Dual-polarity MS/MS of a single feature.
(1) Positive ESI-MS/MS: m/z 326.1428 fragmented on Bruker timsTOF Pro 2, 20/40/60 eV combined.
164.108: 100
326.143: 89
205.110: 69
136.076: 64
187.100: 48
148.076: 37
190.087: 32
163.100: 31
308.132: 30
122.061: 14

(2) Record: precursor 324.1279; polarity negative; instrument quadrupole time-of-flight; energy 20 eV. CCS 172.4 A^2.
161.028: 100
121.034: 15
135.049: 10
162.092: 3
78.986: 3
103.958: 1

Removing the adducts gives 325.1355 from 326.1428 as [M+H]+; 325.1352 from 324.1279 as [M-H]-.
1. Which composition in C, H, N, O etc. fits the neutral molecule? C16H23NO4S
2. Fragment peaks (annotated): from the [M+H]+ precursor, 205.110 C12H15NO2+, 187.100 C12H13NO+, 164.108 C10H14NO+, 148.076 C9H10NO+, 136.076 C8H10NO+
3. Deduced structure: CC(C)CS(=O)(=O)CC(=O)N1CCC(C)c2cccc(O)c21
4. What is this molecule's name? 1-(8-hydroxy-4-methyl-1,2,3,4-tetrahydroquinolin-1-yl)-2-(2-methylpropanesulfonyl)ethan-1-one
